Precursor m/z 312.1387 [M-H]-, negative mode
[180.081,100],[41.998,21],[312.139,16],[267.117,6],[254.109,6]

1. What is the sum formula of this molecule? C22H19NO
2. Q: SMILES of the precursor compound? O=C(CCc1ccccc1)Nc1ccc2c(c1)Cc1ccccc1-2
3. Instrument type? Orbitrap ID-X
4. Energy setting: NCE 45
